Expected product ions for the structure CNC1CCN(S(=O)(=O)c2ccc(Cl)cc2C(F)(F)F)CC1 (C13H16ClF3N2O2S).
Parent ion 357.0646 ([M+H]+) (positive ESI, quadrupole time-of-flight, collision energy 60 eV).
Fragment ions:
134.041:5 135.995:5 144.018:7[C7H3F3+] 147.989:7 151.990:4 164.002:3 169.009:6 175.984:11 178.988:100[C7H3ClF3+] 199.957:3[C7H3ClNO2S+] 242.949:2[C7H3ClF3O2S+]
